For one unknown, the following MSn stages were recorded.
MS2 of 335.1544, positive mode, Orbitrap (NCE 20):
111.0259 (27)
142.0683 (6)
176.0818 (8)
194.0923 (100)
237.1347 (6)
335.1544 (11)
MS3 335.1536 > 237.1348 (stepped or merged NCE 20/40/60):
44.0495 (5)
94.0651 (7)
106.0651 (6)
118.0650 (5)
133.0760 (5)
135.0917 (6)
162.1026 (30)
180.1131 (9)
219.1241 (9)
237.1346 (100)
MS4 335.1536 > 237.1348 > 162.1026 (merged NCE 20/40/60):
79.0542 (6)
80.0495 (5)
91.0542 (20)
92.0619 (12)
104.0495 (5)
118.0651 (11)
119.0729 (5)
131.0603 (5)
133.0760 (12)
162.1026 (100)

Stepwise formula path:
C16H23N4O2S+ -(C5H6S)-> C11H17N4O2+ -(C2H5NO2)-> C9H12N3+
{"adduct": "[M+H]+", "formula": "C16H22N4O2S", "smiles": "Cc1ccc(CN(C)C(=O)Nc2cc(C3CCCO3)nn2C)s1"}
